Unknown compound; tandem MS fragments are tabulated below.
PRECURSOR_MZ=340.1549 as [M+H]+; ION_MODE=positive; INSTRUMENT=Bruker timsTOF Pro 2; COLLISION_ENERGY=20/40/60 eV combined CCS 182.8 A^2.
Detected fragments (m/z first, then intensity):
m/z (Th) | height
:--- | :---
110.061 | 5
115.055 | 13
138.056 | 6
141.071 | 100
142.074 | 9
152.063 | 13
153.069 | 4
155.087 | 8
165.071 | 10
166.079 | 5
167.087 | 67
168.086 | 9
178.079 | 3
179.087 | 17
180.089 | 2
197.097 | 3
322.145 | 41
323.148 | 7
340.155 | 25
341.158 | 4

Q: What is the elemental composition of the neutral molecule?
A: C20H21NO4
Q: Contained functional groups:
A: carboxylic acid, amide, benzene ring
Q: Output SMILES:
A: O=C(O)C1CC(C(=O)N2CC(OCc3cccc4ccccc34)C2)C1
